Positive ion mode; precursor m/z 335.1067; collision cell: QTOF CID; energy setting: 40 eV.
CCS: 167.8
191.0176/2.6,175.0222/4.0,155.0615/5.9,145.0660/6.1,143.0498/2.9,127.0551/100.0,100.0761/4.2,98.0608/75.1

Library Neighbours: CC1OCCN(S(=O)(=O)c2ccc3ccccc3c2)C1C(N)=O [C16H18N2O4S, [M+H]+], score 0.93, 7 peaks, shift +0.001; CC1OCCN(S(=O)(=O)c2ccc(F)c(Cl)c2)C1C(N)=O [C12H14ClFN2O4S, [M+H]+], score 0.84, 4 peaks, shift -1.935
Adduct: [M+H]+
Formula: C16H18N2O4S
Fragments: 127.0551 C10H7+, 100.0761 C5H10NO+, 98.0608 C5H8NO+
Rdbe: 9
Smiles: C1(C(N)=O)C(C)OCCN1S(=O)(=O)c1cccc2ccccc12
